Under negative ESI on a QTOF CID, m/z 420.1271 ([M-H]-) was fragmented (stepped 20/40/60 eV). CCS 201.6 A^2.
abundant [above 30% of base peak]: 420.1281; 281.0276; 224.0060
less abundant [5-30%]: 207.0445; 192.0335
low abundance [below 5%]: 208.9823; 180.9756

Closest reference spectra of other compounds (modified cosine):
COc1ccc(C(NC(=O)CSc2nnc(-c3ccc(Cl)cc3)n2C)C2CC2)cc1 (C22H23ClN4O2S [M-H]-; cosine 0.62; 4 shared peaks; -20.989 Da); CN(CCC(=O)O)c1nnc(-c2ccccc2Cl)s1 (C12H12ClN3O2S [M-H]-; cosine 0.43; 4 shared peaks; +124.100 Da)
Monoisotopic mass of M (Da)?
421.1339
Candidate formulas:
C19H24ClN5O2S (+1.1 ppm), C14H27ClF3N5S2 (-1.1 ppm), C21H22ClF2N3O2 (-5.9 ppm); 174 CHNOPSFCl formulas within 10 ppm
From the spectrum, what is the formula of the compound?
C19H24ClN5O2S
What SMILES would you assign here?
CC1CCCCC1NC(=O)NC(=O)CSc1nnc(-c2ccccc2Cl)n1C
